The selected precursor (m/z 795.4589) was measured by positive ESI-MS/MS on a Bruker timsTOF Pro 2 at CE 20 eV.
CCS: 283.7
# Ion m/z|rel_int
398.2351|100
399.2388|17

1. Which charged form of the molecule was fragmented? [2M+H]+
2. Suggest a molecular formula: C22H28FN5O
